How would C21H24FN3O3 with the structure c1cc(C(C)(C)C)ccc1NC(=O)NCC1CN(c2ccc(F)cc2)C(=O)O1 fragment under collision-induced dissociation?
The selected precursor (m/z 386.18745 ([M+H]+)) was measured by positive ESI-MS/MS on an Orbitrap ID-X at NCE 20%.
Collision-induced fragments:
211.08794 = 100%, 150.12769 = 34%, 386.18759 = 14%, 56.04944 = 10%, 150.07144 = 6%, 94.06500 = 4%, 81.03341 = 2%, 342.19742 = 2%.
